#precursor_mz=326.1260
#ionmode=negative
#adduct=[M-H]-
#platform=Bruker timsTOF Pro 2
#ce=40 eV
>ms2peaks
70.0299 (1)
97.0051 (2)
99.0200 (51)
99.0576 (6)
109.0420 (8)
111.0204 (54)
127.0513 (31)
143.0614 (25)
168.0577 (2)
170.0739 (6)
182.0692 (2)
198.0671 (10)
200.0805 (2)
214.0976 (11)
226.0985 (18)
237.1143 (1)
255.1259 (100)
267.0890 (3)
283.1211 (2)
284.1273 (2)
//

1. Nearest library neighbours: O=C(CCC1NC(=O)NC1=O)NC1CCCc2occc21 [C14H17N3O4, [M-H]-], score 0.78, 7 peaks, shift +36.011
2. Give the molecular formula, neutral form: C16H17N5O3
3. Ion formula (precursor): C16H16N5O3-
4. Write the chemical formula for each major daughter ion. 255.1259 C14H15N4O-; 226.0985 C13H12N3O-; 214.0976 C12H12N3O-; 198.0671 C11H8N3O-; 143.0614 C9H7N2-; 127.0513 C5H7N2O2-; 111.0204 C4H3N2O2-; 99.0200 C3H3N2O2-
5. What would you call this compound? 3-(2,5-dioxoimidazolidin-4-yl)-N-{[4-(1H-pyrazol-5-yl)phenyl]methyl}propanamide
6. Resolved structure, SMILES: c1cc(CNC(=O)CCC2NC(=O)NC2=O)ccc1-c1ccn[nH]1
